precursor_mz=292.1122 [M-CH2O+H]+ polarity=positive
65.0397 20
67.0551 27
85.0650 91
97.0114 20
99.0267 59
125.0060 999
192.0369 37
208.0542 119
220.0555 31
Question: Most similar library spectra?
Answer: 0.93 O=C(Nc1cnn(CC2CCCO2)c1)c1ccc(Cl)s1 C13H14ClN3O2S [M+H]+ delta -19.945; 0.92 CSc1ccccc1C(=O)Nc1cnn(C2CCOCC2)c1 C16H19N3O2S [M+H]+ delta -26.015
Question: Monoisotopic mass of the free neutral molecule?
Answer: 321.1147
Question: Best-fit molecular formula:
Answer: C15H19N3O3S
Question: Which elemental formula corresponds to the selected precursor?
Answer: C14H18N3O2S+
Question: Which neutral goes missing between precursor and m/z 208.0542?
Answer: C5H8O
Question: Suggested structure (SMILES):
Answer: COCc1ccsc1C(=O)Nc1cnn(CC2CCCO2)c1
Question: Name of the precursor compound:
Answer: 3-(methoxymethyl)-N-{1-[(oxolan-2-yl)methyl]-1H-pyrazol-4-yl}thiophene-2-carboxamide
Question: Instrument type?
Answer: Bruker timsTOF Pro 2
Question: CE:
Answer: 40 eV
Question: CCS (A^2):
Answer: 172.9
